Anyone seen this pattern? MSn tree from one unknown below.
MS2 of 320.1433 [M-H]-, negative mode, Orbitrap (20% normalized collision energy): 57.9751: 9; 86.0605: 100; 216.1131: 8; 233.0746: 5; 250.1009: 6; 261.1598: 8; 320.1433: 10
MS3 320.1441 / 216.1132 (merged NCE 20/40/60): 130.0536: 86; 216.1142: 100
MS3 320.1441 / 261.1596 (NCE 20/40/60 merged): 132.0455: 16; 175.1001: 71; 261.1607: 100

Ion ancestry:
C16H22N3O2S-, minus CHNS gives C15H21N2O2-
Question: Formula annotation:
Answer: C16H23N3O2S
Question: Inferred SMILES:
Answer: C(CC)C(=O)NC(=S)Nc1ccc(CN2CCOCC2)cc1
Question: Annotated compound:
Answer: N-{[4-(morpholin-4-ylmethyl)phenyl]carbamothioyl}butanamide
